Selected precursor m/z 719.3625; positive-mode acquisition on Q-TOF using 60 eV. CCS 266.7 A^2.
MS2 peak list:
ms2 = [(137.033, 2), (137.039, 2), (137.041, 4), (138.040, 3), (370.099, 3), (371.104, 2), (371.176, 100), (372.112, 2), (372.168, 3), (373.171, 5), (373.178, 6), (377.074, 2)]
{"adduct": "[2M+Na]+", "formula": "C19H28N2O2S", "smiles": "CCSC1CCC(NC(=O)NC2CCOC(c3ccccc3)C2)C1", "name": "3-[3-(ethylsulfanyl)cyclopentyl]-1-(2-phenyloxan-4-yl)urea"}
